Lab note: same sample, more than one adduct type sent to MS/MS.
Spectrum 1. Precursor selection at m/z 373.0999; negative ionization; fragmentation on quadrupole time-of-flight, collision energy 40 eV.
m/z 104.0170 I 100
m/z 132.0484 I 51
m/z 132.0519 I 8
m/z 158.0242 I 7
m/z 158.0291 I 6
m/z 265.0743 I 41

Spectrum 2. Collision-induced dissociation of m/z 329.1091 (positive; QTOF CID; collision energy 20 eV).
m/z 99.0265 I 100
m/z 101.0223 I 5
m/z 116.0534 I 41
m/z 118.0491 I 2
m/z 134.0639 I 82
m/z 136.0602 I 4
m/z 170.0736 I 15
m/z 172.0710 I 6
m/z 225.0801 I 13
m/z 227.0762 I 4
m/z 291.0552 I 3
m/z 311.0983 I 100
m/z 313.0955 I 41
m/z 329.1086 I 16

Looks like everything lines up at 328.1017 from 373.0999 as [M+HCOO]-; 328.1018 from 329.1091 as [M+H]+ neutral.
Molecular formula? C15H21ClN2O2S. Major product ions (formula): from the [M+HCOO]- precursor, 265.0743 C13H14ClN2O2-, 158.0291 C6H8NO2S-, 132.0484 C5H10NOS-, 104.0170 C3H6NOS-. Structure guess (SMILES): c1cc(CCCNC(=O)NCC2(O)CCSC2)ccc1Cl.
